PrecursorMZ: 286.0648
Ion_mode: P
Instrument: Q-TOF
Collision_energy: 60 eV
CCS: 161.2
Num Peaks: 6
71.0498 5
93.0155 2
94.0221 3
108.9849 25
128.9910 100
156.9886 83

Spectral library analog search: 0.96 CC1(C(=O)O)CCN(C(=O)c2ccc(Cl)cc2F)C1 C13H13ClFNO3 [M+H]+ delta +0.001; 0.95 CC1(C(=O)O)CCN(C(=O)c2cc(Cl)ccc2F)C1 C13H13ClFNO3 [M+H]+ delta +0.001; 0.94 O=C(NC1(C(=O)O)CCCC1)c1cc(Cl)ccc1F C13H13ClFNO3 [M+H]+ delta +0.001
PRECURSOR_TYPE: [M+H]+
What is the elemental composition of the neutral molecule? C13H13ClFNO3
Fragmentation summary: 128.9910 C6H3ClF+, 71.0498 C4H7O+
Which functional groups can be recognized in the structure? carboxylic acid, amide, benzene ring, aryl fluoride, aryl chloride
Annotated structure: O=C(O)CC(NC(=O)c1cc(Cl)ccc1F)C1CC1
Name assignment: 3-[(5-chloro-2-fluorophenyl)formamido]-3-cyclopropylpropanoic acid
